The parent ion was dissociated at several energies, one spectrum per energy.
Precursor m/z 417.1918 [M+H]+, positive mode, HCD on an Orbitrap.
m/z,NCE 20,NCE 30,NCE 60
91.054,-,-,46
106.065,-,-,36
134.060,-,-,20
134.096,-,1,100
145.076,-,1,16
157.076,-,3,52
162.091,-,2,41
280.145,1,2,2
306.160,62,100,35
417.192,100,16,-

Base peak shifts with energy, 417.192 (C24H25N4O3+) first, then 134.096 (C9H12N+) at the top of the ramp.
{"fragments": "306.160 C19H20N3O+, 162.091 C10H12NO+, 157.076 C10H9N2+, 145.076 C9H9N2+, 134.096 C9H12N+, 134.060 C8H8NO+, 106.065 C7H8N+, 91.054 C7H7+", "formula": "C24H24N4O3", "smiles": "CCN(C(=O)Cn1c(C(C)NC(=O)c2ccco2)nc2ccccc21)c1ccccc1"}
